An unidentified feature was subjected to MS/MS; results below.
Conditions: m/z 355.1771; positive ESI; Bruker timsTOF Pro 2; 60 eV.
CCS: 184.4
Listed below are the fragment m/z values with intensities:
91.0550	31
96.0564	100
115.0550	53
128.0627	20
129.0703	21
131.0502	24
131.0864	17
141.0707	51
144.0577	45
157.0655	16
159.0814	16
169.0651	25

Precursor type [M+H]+; M(neutral) = 355.1771 - 1.0073 = 354.1698 Da.
Candidate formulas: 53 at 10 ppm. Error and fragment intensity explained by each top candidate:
C12H22N10OS -0.1 ppm, 100%
C19H22N4O3 +1.8 ppm, 100%
C13H23N8O2P +4.7 ppm, 100%
Rather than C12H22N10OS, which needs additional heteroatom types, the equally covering C19H22N4O3 is selected (+1.8 ppm, RDBE 11).
The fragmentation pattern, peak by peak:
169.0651 C12H9O+, loss of C7H14N4O2
144.0577 C8H6N3+, loss of C11H17NO3
141.0707 C11H9+, loss of C8H14N4O3
131.0502 C9H7O+, loss of C10H16N4O2
129.0703 C10H9+, loss of C9H14N4O3
128.0627 C10H8+, loss of C9H15N4O3
115.0550 C9H7+, loss of C10H16N4O3
96.0564 C4H6N3+, loss of C15H17NO3
91.0550 C7H7+, loss of C12H16N4O3
Substructure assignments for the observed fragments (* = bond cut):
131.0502 *C1(*)CCOc2ccccc21
96.0564 *Cn1ccc(N*)n1
Match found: C19H22N4O3 / CN(C)C(=O)Cn1ccc(NC(=O)C2CC23CCOc2ccccc23)n1
